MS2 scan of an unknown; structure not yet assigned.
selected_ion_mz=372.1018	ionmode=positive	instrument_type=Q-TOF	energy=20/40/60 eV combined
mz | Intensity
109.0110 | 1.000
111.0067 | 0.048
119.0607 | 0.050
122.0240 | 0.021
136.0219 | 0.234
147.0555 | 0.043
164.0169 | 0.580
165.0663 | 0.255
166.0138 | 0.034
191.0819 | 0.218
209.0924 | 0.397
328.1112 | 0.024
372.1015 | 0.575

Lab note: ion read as [M+H]+, so M = 372.1018 - 1.0073 = 371.0945 Da.
My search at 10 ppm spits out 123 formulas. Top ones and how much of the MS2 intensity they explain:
C11H17N9O2S2 -0.4 ppm, 84%
C18H17N3O4S +1.5 ppm, 99%
C15H18FN3O5S -1.6 ppm, 99%
C16H19F2N3OS2 +2.1 ppm, 80%
Result: C18H17N3O4S (+1.5 ppm, RDBE 12). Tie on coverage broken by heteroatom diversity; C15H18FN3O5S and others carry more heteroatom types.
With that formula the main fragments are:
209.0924 C10H13N2O3+, loss of C8H5NOS
191.0819 C10H11N2O2+, loss of C8H7NO2S
165.0663 C8H9N2O2+, loss of C10H9NO2S
164.0169 C8H6NOS+, loss of C10H12N2O3
136.0219 C7H6NS+, loss of C11H12N2O4
119.0607 C7H7N2+, loss of C11H11NO4S
111.0067 C5H3O3+, loss of C13H15N3OS
These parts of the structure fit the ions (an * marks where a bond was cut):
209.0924 *OC(=O)c1ccc(N2CCOCC2)nc1
191.0819 *C(=O)c1ccc(N2CCOCC2)nc1
164.0169 *Cc1coc(-c2cccs2)n1
Conclusion: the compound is O=C(OCc1coc(-c2cccs2)n1)c1ccc(N2CCOCC2)nc1, formula C18H17N3O4S.
